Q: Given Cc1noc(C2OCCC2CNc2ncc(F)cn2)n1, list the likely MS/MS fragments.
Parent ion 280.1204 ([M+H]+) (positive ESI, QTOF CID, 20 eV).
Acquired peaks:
83.049/2.2 [C5H7O+]
97.029/2.1
114.055/5.0
126.047/100.0 [C5H5FN3+]
139.087/3.8 [C7H11N2O+]
155.082/8.8 [C7H11N2O2+]
167.082/13.2 [C8H11N2O2+]
196.089/11.9 [C9H11FN3O+]
224.083/42.5
280.121/52.2 [C12H15FN5O2+]
